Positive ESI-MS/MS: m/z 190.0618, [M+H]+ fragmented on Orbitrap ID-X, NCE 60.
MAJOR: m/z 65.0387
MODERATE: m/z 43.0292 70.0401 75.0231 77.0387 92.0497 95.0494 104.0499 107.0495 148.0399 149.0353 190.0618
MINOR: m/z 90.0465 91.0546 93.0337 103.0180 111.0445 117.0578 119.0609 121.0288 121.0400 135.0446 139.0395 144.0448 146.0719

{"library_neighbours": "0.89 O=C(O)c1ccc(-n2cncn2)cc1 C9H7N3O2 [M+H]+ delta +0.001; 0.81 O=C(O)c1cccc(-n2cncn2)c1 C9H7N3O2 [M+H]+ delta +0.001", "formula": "C9H7N3O2", "fragments": "121.0288 C7H5O2+; 107.0495 C7H7O+; 95.0494 C6H7O+; 77.0387 C6H5+; 75.0231 C6H3+; 70.0401 C2H4N3+", "smiles": "O=C(O)c1ccc(-n2cnnc2)cc1"}
